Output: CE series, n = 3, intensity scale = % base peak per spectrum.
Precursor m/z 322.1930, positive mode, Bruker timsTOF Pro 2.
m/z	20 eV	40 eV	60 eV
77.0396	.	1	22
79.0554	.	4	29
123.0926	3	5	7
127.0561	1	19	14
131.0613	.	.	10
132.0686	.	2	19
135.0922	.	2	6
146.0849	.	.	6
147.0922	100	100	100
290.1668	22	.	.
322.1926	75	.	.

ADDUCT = [M+H]+
FORMULA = C17H24FN3O2
SMILES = COC1CC(c2nc(C)c(C)[nH]2)N(C(=O)C(F)=C2CCCC2)C1
